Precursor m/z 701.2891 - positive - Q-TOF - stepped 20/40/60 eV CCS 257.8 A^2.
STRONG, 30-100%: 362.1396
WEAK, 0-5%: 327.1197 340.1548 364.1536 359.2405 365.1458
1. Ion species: [2M+Na]+
2. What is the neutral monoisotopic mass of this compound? 339.1495
3. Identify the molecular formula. C18H18FN5O
